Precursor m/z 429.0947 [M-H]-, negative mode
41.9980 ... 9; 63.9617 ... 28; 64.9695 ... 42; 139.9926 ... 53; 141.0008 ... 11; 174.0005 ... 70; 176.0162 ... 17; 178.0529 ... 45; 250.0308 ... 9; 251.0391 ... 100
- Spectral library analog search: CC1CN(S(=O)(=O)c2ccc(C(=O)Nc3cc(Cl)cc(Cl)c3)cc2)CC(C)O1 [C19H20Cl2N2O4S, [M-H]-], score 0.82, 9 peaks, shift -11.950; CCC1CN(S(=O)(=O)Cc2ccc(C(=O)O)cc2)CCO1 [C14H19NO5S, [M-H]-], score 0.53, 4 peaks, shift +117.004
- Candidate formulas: C21H22N2O4S2 (-0.3 ppm), C20H24ClFO5S (+0.6 ppm), C10H18F3N10O2PS (-1.1 ppm), C11H24Cl2N10S2 (+3.7 ppm); 147 CHNOPSFCl formulas within 5 ppm
- What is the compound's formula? C21H22N2O4S2
- Which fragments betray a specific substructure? 41.9980 = cyanate
- Class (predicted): Benzene and substituted derivatives / Benzenesulfonamides
- Anyone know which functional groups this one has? amide; sulfonamide; benzene ring; thiophene
- Which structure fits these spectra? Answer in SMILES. CN(CC1CCCO1)S(=O)(=O)c1ccc(C(=O)Nc2ccc3sccc3c2)cc1
- Instrument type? Orbitrap ID-X
- Collision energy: 60% (normalized)
